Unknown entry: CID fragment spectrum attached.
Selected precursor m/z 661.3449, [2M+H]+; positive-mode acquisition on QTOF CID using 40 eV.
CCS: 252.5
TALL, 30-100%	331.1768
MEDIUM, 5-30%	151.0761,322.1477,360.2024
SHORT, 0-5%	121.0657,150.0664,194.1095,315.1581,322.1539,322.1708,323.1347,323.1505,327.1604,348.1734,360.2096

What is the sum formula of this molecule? C17H22N4O3. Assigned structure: COc1ccc(CN(C)C(=O)C2CCc3nncn3C2)c(OC)c1.
